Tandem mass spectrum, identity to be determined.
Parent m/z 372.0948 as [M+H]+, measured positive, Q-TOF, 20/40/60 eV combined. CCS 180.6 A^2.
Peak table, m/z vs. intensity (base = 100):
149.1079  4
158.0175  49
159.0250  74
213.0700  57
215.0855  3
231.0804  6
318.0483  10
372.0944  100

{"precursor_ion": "C16H20ClFN3O2S+", "fragments": "318.0483 C12H14ClFN3O2S+, 213.0700 C9H13N2O2S+, 158.0175 C7H6ClFN+, 149.1079 C9H13N2+", "formula": "C16H19ClFN3O2S", "rdbe": "8", "smiles": "CCc1nc(S(=O)(=O)N(C)c2ccc(F)cc2Cl)cn1CC1CC1"}
